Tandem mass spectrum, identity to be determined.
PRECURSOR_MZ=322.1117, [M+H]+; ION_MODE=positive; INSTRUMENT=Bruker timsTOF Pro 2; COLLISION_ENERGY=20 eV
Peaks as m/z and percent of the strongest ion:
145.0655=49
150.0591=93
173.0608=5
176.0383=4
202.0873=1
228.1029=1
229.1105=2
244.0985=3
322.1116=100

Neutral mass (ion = [M+H]+): 322.1117 - 1.0073 = 321.1044 Da.
formula_candidates=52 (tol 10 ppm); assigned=C16H19NO4S; error=+2.9 ppm; rdbe=8
The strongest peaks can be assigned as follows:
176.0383 C6H10NO3S+, loss of C10H10O
173.0608 C11H9O2+, loss of C5H11NO2S
150.0591 C5H12NO2S+, loss of C11H8O2
145.0655 C10H9O+, loss of C6H11NO3S
Portions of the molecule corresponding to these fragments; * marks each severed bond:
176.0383 *C(=O)N1CC(S(=O)(=O)CC)C1
173.0608 *C(=O)Cc1coc2cc(C)ccc12
150.0591 *N1CC(S(=O)(=O)CC)C1
145.0655 *Cc1coc2cc(C)ccc12
Identified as CCS(=O)(=O)C1CN(C(=O)Cc2coc3cc(C)ccc23)C1 (molecular formula C16H19NO4S).
